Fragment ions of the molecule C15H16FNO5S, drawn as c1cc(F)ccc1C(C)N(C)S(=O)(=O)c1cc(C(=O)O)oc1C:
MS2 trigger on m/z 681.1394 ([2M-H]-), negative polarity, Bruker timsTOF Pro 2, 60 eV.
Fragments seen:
[80.027,3%] [81.035,18%] [100.970,2%] [144.996,34%] [216.050,8%] [296.076,100%]
